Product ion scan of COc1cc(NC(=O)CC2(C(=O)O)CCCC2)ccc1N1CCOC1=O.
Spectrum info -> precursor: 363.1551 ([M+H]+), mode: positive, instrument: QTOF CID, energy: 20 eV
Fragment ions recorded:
127.076|2 "C7H11O2+"
209.093|33 "C10H13N2O3+"
235.072|5 "C11H11N2O4+"
273.160|5 "C16H21N2O2+"
275.140|2 "C15H19N2O3+"
317.150|100 "C17H21N2O4+"
345.146|84 "C18H21N2O5+"
363.156|3 "C18H23N2O6+"
